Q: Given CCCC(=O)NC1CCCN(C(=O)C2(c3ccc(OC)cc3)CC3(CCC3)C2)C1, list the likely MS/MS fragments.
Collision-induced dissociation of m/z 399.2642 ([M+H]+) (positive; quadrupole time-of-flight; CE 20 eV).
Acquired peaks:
399.265 (0.44)[C24H35N2O3+] 329.223 (0.03)[C20H29N2O2+] 201.129 (1.00)[C14H17O+]
173.097 (0.02)[C12H13O+] 171.150 (0.06)[C9H19N2O+] 159.081 (0.08)[C11H11O+]
153.139 (0.03)[C9H17N2+] 121.065 (0.03)[C8H9O+] 84.081 (0.02)[C5H10N+]
CCS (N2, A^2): 196.7
